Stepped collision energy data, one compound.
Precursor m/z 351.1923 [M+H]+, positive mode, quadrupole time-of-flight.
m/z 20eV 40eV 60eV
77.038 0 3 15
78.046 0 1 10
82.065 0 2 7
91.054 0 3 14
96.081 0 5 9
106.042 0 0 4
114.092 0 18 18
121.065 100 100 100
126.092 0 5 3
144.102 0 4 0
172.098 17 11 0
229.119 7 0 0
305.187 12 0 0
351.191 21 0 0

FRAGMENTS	305.187 C17H25N2O3+; 172.098 C8H14NO3+; 121.065 C8H9O+; 114.092 C6H12NO+; 91.054 C7H7+; 78.046 C6H6+; 77.038 C6H5+
FORMULA	C18H26N2O5
SMILES	COCC1(C(=O)O)CCCN1CC(=O)N(C)Cc1ccc(OC)cc1
